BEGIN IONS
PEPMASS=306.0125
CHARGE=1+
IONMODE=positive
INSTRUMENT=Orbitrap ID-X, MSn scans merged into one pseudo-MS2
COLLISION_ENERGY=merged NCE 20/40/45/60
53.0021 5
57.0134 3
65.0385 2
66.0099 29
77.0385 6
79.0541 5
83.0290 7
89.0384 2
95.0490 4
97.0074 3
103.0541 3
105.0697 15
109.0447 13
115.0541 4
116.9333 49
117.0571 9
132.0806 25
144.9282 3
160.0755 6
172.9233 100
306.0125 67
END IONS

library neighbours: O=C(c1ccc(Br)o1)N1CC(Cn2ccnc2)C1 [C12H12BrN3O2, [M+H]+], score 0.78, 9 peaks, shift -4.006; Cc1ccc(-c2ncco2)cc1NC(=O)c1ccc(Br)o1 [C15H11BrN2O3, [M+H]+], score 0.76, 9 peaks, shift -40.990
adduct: [M+H]+
formula: C14H12BrNO2
diagnostic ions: 77.0385 = phenyl
rdbe: 9
smiles: O=C(Nc1ccc2c(c1)CCC2)c1ccc(Br)o1
